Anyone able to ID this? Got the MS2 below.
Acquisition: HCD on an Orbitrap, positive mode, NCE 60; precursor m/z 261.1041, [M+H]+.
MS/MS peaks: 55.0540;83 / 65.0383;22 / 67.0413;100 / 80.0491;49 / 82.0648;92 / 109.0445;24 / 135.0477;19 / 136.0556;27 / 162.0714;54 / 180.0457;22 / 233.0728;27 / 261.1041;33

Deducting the [M+H]+ adduct from the precursor gives 261.1041 - 1.0073 = 260.0968 Da.
Accurate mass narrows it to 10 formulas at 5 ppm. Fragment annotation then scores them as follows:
C7H13FN8S +0.1 ppm, 81%
C9H16F4N2S -0.8 ppm, 62%
C11H14F2N2O3 -1.6 ppm, 85%
C14H13FN2O2 +2.8 ppm, 100%
The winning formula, C14H13FN2O2, shows a +2.8 ppm deviation and RDBE 9.
Assigned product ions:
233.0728 C12H10FN2O2+, loss of ethylene (C2H4)
109.0445 C7H6F+, loss of C7H8N2O2; fluorobenzyl
Which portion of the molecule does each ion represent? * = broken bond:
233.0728 *C(*)c1cn(-c2cc(C(=O)O)c(F)cc2C)cn1
109.0445 *c1cc(*)c(F)cc1C
All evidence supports C14H13FN2O2 with the connectivity Cc1cc(F)c(C(=O)O)cc1-n1cnc(C2CC2)c1.
